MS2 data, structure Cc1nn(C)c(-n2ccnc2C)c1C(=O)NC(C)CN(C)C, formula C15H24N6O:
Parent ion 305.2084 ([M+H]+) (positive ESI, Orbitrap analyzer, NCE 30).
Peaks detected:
{(86.0963 5)  (161.0822 2)  (162.0662 2)  (202.1088 23)  (203.0929 10)  (260.1507 100)}
